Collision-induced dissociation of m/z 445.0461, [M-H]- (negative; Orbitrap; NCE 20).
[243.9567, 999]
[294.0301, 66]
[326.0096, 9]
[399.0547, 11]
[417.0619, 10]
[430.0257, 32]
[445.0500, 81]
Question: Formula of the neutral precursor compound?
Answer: C19H18N4O3S3
Question: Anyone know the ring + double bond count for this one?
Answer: 13
Question: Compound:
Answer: N-(1,5-dimethyl-3-oxo-2-phenyl-2,3-dihydro-1H-pyrazol-4-yl)-2-(methylthio)-1,3-benzothiazole-6-sulfonamide
Question: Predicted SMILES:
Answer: CSc1nc2ccc(S(=O)(=O)Nc3c(C)n(C)n(-c4ccccc4)c3=O)cc2s1
